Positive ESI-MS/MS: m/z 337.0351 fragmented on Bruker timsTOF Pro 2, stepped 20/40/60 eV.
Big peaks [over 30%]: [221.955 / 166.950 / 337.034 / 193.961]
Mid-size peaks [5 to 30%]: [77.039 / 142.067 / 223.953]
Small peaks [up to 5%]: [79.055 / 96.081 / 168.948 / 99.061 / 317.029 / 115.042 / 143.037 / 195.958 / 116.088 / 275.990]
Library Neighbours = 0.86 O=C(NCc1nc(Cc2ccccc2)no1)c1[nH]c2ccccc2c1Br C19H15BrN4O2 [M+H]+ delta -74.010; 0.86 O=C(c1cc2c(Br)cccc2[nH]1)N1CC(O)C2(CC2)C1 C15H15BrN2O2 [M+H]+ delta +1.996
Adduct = [M+H]+
Neutral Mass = 336.0274
Formula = C15H14BrFN2O
Fragments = 221.955 C9H5BrNO+, 142.067 C7H9FNO+, 96.081 C6H10N+, 79.055 C6H7+
Smiles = O=C(c1cc2ccc(Br)cc2[nH]1)N1CC(F)(C2CC2)C1
